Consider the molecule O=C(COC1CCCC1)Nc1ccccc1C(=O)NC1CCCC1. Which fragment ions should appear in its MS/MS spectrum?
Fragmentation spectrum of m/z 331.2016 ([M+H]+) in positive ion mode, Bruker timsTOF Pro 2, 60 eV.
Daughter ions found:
{{77.0386, 35%}, {92.0494, 25%}, {104.0494, 8%}, {105.0337, 14%}, {120.0446, 43%}, {130.0291, 10%}, {132.0448, 100%}, {148.0396, 40%}}
Collision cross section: 187.5
